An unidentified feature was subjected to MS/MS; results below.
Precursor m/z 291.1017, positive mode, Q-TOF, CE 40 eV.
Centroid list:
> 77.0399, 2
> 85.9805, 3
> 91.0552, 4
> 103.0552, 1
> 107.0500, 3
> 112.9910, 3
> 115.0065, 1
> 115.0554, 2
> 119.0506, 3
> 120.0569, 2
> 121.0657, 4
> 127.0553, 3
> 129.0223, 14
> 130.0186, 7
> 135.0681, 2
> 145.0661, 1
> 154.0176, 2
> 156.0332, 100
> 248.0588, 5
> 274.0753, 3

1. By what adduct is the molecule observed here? [M+H]+
2. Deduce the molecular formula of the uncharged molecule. C14H15ClN4O
3. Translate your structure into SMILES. n1cnc(N2CCNC(c3ccc(O)cc3)C2)c(Cl)c1
4. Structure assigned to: 4-[4-(5-chloropyrimidin-4-yl)piperazin-2-yl]phenol
